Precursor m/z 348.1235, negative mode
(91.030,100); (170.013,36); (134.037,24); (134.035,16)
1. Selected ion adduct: [M-H]-
2. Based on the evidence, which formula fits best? C16H20ClN5O2
3. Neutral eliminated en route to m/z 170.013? C10H14N2O
4. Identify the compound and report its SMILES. CCn1cc(C2OCCCC2Nc2ncc(C(N)=O)cc2Cl)cn1
5. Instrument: Bruker timsTOF Pro 2
6. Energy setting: 60 eV
7. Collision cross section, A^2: 184.4
